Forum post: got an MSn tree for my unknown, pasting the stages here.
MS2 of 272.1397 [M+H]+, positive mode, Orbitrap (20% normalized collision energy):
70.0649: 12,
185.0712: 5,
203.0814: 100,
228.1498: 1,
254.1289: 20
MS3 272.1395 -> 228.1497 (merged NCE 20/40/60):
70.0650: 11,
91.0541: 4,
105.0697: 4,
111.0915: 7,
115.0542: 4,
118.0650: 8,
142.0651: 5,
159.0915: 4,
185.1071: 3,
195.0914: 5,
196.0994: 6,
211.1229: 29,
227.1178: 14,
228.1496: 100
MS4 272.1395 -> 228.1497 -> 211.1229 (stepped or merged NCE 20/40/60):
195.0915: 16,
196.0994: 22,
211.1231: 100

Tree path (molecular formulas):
C15H18N3O2+ -(CO2)-> C14H18N3+ -(H3N)-> C14H15N2+
Formula	C15H17N3O2
Smiles	Cc1ccc(-c2cc(C(=O)NC3(CO)CC3)[nH]n2)cc1
